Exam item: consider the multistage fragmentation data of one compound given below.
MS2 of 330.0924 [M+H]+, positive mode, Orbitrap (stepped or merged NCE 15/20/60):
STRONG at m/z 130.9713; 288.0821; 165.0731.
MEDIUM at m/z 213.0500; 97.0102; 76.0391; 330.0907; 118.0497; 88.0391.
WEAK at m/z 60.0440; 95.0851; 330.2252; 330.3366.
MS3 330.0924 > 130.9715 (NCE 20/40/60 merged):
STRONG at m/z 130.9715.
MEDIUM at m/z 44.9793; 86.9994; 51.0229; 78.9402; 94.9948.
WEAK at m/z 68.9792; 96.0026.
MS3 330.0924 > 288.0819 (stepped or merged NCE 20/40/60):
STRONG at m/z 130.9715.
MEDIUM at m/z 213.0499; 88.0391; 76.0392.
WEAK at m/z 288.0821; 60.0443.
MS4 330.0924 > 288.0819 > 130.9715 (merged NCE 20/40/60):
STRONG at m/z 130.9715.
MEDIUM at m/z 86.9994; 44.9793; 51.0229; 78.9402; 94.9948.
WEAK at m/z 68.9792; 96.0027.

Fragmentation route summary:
C15H21ClNO3S+ -(C10H17NO3)-> C5H4ClS+
C15H21ClNO3S+ -(C2H2O)-> C13H19ClNO2S+ -(C8H15NO2)-> C5H4ClS+
1. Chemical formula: C15H20ClNO3S
2. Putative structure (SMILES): Clc1ccc(C2(CN(CC(=O)O)C(C)=O)CCCCC2)s1
